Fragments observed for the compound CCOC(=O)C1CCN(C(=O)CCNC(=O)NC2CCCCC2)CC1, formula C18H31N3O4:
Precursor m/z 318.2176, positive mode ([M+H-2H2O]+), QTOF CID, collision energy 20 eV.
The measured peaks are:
[318.2183, 35.3]|[245.1292, 29.7]|[201.1394, 2.8]|[183.1501, 2.2] [C10H19N2O+]|[119.0495, 100.0] [C8H7O+]|[100.0761, 82.9] [C5H10NO+]|[91.0545, 2.5]|[84.0812, 18.3] [C5H10N+]|
[72.0448, 4.9] [C3H6NO+]
Collision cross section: 176.6
